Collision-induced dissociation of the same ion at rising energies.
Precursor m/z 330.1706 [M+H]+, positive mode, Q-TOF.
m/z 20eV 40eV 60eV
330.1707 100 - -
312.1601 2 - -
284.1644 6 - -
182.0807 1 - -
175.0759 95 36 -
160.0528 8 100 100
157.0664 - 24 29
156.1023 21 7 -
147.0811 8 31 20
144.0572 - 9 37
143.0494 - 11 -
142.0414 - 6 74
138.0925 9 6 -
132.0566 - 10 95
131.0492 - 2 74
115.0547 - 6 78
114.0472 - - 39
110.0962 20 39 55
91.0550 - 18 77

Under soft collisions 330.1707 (C19H24NO4+) leads; under hard collisions 160.0528 (C10H8O2+) leads.
- Which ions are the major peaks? 175.0759 C11H11O2+, 160.0528 C10H8O2+, 157.0664 C11H9O+, 156.1023 C8H14NO2+, 147.0811 C10H11O+, 144.0572 C10H8O+, 143.0494 C10H7O+, 142.0414 C10H6O+
- Neutral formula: C19H23NO4
- Annotated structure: COc1ccc(C2CC2C(=O)N2CCC3(C(=O)O)CCCC23)cc1
